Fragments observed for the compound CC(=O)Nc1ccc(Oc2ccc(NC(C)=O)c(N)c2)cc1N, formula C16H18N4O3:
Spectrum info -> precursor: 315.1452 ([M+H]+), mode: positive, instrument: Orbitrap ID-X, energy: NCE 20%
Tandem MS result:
High (> 30 %):
165.0654, 255.1239, 273.1349
Mid (5–30 %):
109.0756, 231.1248, 297.1348, 315.1439
